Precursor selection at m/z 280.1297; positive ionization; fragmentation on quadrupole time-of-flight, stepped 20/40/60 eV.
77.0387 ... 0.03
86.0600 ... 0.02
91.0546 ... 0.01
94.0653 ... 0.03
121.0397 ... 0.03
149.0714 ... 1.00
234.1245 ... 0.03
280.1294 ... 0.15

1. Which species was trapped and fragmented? [M+H]+
2. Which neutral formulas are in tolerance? C13H17N3O4 (+1.9 ppm), C11H19F2N3OS (+2.6 ppm), C8H17F4N3O3 (+6.5 ppm); 17 CHNOPSFCl formulas within 10 ppm
3. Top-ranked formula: C13H17N3O4
4. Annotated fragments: 234.1245 C12H16N3O2+; 149.0714 C8H9N2O+
5. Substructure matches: carboxylic acid; amide; morpholine; pyrazole
6. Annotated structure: O=C(O)C1CN(C(=O)c2n[nH]c3c2CCCC3)CCO1
